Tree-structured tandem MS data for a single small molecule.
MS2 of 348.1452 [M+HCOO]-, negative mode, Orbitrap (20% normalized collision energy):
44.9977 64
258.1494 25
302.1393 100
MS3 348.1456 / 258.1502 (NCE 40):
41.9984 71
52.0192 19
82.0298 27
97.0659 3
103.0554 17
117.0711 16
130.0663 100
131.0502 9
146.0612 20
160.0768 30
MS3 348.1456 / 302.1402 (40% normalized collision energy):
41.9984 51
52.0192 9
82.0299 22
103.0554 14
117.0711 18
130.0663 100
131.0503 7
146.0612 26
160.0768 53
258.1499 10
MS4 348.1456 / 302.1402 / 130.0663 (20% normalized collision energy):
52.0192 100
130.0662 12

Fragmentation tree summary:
C18H22NO6-, minus C2H2O4 gives C16H20NO2-
C18H22NO6-, minus CH2O2 gives C17H20NO4-, minus C8H12O4 gives C9H8N-
What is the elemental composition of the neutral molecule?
C17H21NO4
Output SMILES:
C1(C(=O)NCC2(O)CCCCC2)Cc2ccccc2C(=O)O1
